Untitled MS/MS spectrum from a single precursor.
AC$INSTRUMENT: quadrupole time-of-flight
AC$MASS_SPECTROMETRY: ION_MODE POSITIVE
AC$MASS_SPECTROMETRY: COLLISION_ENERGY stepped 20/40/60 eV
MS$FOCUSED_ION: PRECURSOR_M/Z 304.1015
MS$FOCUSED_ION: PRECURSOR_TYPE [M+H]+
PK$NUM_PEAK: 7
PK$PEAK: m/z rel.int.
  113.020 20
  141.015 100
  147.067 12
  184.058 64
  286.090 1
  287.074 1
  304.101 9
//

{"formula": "C14H11F2N5O", "smiles": "N#Cc1nccnc1NCCNC(=O)c1c(F)cccc1F"}
